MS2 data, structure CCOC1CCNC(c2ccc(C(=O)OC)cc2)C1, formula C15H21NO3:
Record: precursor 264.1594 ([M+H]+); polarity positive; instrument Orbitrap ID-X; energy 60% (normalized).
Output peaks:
|m/z (Th)|Abundance (%)|
|---|---|
|45.0333|100|
|55.0540|25|
|58.0649|30|
|73.0645|51|
|91.0540|37|
|105.0696|65|
|117.0696|47|
|121.0645|38|
|129.0697|49|
|130.0774|45|
|149.0594|47|
|157.0645|31|
